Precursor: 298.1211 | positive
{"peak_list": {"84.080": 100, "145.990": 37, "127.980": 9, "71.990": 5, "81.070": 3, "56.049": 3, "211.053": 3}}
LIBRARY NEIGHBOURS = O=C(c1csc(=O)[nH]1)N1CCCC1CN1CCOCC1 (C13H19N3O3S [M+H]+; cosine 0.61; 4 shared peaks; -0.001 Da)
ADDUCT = [M+H]+
FORMULA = C13H19N3O3S
PRECURSOR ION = C13H20N3O3S+
DIAGNOSTIC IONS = 84.080 = tetrahydropyridinium (piperidine type)
SMILES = CCNC(=O)CC1CCCCN1C(=O)c1csc(=O)[nH]1
INSTRUMENT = Orbitrap ID-X
COLLISION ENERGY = 60% (normalized)
